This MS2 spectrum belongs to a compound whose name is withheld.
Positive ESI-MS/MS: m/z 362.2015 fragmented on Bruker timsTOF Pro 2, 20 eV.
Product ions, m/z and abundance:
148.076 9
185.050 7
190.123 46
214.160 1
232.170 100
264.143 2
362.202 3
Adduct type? [M+H]+. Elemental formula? C18H27N5OS. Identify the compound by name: N-[2,6-bis(propan-2-yl)phenyl]-3-[(1-ethyl-1H-1,2,3,4-tetrazol-5-yl)sulfanyl]propanamide. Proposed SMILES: CCn1nnnc1SCCC(=O)Nc1c(C(C)C)cccc1C(C)C.
